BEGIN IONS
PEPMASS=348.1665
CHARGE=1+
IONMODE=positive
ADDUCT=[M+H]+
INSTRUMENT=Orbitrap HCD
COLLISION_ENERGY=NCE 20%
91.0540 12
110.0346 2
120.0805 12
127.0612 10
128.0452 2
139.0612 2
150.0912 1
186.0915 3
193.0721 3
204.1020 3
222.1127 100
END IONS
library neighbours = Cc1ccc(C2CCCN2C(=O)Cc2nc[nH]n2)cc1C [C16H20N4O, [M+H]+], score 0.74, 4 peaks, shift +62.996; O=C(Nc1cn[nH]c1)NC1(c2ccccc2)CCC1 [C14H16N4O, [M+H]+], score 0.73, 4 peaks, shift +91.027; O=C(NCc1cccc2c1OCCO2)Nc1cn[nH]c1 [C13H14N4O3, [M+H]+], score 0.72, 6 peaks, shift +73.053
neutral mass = 347.1594
formula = C16H21N5O4
fragments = 222.1127 C12H16NO3+; 127.0612 C4H7N4O+; 120.0805 C8H10N+; 91.0540 C7H7+
smiles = NC(=O)c1ncn(C2OC(CNCc3ccccc3)C(O)C2O)c1N
